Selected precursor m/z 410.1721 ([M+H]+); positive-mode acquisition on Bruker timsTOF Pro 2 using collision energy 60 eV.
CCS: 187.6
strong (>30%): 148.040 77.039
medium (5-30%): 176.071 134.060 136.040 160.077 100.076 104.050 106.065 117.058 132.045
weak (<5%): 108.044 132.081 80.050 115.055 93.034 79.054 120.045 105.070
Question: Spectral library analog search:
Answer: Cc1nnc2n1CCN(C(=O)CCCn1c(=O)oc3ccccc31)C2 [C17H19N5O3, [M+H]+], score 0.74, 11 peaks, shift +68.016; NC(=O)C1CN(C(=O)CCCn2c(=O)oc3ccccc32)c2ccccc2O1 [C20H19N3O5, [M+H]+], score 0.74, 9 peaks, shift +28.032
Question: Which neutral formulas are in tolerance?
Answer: C16H29Cl2N5O3 (+0.2 ppm), C11H26ClF2N7O5 (-0.9 ppm), C12H27ClF3N7OS (+2.4 ppm), C22H23N3O5 (+2.6 ppm), C17H32ClN3O2S2 (+5.8 ppm); 130 CHNOPSFCl formulas within 10 ppm
Question: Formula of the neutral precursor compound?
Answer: C22H23N3O5
Question: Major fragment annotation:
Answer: 176.071 C10H10NO2+, 148.040 C8H6NO2+, 136.040 C7H6NO2+, 134.060 C8H8NO+, 77.039 C6H5+
Question: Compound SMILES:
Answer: C1C(C(=O)N(C)C)Oc2ccccc2N1C(=O)CCCn1c(=O)oc2ccccc21
